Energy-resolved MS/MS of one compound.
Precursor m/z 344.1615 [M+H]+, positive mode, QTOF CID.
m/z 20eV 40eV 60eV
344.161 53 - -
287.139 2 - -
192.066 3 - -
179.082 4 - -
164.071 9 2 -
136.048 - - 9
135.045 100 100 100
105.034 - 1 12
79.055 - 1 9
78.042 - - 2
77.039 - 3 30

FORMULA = C18H21N3O4
SMILES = c1cc(CN(C)C(=O)C2CCCOC2c2cn[nH]c2)cc2c1OCO2
NAME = (2R,3R)-N-[(1,3-dioxaindan-5-yl)methyl]-N-methyl-2-(1H-pyrazol-4-yl)oxane-3-carboxamide
